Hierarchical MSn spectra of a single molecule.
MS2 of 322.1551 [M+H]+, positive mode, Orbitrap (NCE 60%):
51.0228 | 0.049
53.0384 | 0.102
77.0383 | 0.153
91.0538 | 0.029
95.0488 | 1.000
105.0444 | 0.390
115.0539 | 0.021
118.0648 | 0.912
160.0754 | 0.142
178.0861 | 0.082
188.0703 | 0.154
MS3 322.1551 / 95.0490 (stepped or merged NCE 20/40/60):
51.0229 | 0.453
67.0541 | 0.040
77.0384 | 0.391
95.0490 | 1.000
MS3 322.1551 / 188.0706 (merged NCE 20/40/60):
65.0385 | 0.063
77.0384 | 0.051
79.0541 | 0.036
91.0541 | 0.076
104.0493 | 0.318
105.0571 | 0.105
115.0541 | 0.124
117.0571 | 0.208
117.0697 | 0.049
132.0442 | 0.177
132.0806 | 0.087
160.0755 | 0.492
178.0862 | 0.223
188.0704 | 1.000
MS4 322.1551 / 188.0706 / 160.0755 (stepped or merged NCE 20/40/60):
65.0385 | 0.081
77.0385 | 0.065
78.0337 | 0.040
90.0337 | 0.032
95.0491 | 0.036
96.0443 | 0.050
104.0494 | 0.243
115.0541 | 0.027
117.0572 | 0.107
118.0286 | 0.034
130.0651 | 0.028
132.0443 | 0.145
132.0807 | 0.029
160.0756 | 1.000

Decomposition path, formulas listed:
C19H20N3O2+, minus C8H10N2 gives C11H10NO2+, minus CO gives C10H10NO+
{"formula": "C19H19N3O2", "name": "3-(2-oxo-1-pyrrolidinyl)-N'-(1-phenylethylidene)benzohydrazide", "smiles": "C(C)(=NNC(=O)c1cccc(N2CCCC2=O)c1)c1ccccc1"}
